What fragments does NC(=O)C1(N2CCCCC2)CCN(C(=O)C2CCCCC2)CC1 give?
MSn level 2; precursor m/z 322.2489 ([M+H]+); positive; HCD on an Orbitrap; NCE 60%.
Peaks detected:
83.0852[999] [C6H11+]|98.0597[932] [C5H8NO+]|82.0648[747] [C5H8N+]|150.1276[686] [C10H16N+]|55.0540[410] [C4H7+]|110.0597[399] [C6H8NO+]|109.0757[201] [C6H9N2+]|127.0864[183] [C6H11N2O+]|167.1544[116] [C10H19N2+]|86.0961[109] [C5H12N+]|138.1275[78] [C9H16N+]|205.0969[64] [C11H13N2O2+]|192.1386[52] [C12H18NO+]|277.2286[41]|98.0960[37] [C6H12N+]|140.1069[32] [C8H14NO+]|83.0488[28] [C5H7O+]|122.0963[22] [C8H12N+]
